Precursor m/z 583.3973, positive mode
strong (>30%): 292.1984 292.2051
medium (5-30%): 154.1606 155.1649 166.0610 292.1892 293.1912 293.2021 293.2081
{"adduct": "[2M+H]+", "formula": "C16H25N3O2", "fragments": "166.0610 C7H8N3O2+; 155.1649 C10H21N+; 154.1606 C10H20N+", "groups": "amide; piperidine; pyrimidine", "smiles": "Cc1nc(C(=O)N2CCC(CCC(C)C)CC2)cc(=O)[nH]1", "instrument": "Bruker timsTOF Pro 2", "collision_energy": "60 eV", "ccs": "262.3"}
